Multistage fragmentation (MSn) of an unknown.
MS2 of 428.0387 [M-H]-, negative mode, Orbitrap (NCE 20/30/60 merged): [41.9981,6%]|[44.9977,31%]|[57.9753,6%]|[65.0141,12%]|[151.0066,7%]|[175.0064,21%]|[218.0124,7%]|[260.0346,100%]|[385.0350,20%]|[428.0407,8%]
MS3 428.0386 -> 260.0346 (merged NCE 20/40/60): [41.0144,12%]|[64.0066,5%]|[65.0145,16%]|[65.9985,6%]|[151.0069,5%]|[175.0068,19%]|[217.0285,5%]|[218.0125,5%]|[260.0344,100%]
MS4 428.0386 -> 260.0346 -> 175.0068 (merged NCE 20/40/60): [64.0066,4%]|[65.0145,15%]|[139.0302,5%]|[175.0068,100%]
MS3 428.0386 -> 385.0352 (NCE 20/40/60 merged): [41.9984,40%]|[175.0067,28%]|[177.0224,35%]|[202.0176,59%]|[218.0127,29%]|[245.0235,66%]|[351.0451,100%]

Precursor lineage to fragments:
C19H12ClFN5O2S- -(CHNO)-> C18H11ClFN4OS-
Best-fit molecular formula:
C19H13ClFN5O2S
Structure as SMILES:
NC(=O)C(Sc1nc2c(cnn2-c2cccc(Cl)c2)c(=O)[nH]1)c1ccc(F)cc1
